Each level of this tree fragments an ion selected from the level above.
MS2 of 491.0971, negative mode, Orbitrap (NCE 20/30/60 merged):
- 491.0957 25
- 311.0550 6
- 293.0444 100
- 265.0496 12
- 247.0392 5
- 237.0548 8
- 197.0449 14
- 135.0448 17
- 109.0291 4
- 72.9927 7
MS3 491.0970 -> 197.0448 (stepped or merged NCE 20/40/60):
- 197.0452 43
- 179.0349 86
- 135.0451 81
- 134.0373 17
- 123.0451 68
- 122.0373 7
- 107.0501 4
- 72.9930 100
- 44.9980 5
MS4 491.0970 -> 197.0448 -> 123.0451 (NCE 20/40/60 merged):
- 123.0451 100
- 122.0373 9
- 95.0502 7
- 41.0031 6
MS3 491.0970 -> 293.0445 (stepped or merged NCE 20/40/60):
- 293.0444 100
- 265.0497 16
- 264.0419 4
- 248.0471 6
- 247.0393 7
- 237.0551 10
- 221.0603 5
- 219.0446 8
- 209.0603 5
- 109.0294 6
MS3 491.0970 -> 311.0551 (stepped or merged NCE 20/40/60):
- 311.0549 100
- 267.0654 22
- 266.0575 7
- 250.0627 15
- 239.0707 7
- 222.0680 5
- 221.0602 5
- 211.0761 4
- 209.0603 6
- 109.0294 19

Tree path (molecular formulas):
C26H19O10- -(C17H10O5)-> C9H9O5- -(C2H2O3)-> C7H7O2-
C26H19O10- -(C9H10O5)-> C17H9O5-
C26H19O10- -(C9H8O4)-> C17H11O6-
Q: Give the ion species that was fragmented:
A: [M-H]-
Q: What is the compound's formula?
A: C26H20O10
Q: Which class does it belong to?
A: 2-arylbenzofuran flavonoids
Q: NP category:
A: Shikimates and Phenylpropanoids; Lignans
Q: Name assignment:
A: Salvianolic acid C
Q: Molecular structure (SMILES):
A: C(=O)(C=Cc1ccc(O)c2oc(-c3ccc(O)c(O)c3)cc12)OC(Cc1ccc(O)c(O)c1)C(=O)O
Q: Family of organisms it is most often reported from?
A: Lamiaceae
